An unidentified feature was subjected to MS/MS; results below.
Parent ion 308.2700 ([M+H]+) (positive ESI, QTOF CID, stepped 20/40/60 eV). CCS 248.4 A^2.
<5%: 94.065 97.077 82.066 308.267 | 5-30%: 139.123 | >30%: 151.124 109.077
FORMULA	C18H33N3O
SMILES	CCCn1nc(C)c(CNCC2CCOC2C(C)(C)C)c1C
